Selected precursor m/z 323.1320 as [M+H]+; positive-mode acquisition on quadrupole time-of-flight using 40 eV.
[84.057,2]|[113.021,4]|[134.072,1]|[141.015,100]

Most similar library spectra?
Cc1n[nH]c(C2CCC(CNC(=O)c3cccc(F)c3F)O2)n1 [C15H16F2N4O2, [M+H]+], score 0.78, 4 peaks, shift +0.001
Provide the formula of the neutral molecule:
C15H16F2N4O2
Precursor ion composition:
C15H17F2N4O2+
SMILES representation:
COC1CC(c2nncn2C)N(C(=O)c2cc(F)ccc2F)C1
